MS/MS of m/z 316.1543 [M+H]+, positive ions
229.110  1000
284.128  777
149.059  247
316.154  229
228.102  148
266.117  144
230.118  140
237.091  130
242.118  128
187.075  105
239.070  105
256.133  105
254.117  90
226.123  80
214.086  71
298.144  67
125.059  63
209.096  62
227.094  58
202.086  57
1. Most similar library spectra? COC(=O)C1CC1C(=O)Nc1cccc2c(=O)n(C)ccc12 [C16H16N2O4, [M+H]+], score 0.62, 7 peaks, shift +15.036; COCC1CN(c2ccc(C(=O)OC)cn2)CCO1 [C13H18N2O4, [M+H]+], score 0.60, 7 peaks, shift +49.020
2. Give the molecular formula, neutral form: C18H21NO4
3. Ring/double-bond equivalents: 9
4. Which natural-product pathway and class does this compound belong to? Alkaloids > Tyrosine alkaloids > Cephalotaxus alkaloids
5. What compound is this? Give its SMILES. OC1C(OC)=CC23CCCN2CCc2cc4c(cc2C13)OCO4
6. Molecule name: Cephalotaxine
7. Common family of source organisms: Taxaceae
8. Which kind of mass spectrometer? Orbitrap ID-X
9. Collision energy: NCE 45
